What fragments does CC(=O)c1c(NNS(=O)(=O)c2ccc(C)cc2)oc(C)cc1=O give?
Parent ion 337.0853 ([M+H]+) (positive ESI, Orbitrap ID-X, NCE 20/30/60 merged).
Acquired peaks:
intense (> 30 %)	91.0539; 143.0449; 155.0159; 165.0657; 166.0497; 182.0685; 253.0638; 337.0848
